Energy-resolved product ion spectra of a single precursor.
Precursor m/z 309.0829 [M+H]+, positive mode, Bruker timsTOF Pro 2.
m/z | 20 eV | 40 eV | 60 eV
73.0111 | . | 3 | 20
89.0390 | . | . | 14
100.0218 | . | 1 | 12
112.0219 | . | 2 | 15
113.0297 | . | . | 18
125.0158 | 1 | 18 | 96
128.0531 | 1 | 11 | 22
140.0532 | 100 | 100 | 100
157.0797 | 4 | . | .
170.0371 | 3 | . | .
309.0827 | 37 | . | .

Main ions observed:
140.0532 C7H10NS+, 128.0531 C6H10NS+, 125.0158 C7H6Cl+, 113.0297 C5H7NS+, 112.0219 C5H6NS+, 100.0218 C4H6NS+, 89.0390 C7H5+
Which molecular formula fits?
C15H17ClN2OS
What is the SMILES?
Cc1csc(C(C)CNC(=O)Cc2ccccc2Cl)n1
